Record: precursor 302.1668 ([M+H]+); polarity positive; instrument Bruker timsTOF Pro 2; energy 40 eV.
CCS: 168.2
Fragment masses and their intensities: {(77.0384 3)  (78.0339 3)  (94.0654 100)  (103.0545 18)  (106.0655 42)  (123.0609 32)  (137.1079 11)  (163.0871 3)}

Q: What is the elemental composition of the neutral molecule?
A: C17H20FN3O
Q: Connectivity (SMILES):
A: CC(NC(=O)N(C)CCc1ccccn1)c1ccc(F)cc1
Q: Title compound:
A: 1-[1-(4-fluorophenyl)ethyl]-3-methyl-3-[2-(pyridin-2-yl)ethyl]urea
